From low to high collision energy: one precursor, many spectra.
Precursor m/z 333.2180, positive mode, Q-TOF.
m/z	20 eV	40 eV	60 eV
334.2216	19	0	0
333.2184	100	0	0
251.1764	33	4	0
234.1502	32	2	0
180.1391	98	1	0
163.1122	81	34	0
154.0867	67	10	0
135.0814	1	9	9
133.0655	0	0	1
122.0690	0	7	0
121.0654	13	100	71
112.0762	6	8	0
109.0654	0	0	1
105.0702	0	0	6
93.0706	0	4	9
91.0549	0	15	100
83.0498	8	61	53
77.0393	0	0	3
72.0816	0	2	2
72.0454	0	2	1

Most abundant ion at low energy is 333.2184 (C19H29N2O3+); at high energy it is 91.0549 (C7H7+).
- What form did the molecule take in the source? [M+H]+
- Assign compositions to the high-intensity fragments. 251.1764 C14H23N2O2+; 234.1502 C14H20NO2+; 180.1391 C11H18NO+; 163.1122 C11H15O+; 154.0867 C8H12NO2+; 91.0549 C7H7+; 83.0498 C5H7O+
- What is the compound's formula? C19H28N2O3
- Which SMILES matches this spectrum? N(CCC(=O)NCC(C)(C)c1ccccc1OC)C(=O)C1CC1C
